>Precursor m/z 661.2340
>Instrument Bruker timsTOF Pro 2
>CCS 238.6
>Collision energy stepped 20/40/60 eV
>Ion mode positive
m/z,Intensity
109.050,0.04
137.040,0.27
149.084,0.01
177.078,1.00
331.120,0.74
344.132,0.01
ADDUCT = [2M+H]+
FORMULA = C16H15FN4O3
SMILES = Cc1cc(F)ccc1C(=O)OCCc1c(C)[nH]c2ncnn2c1=O
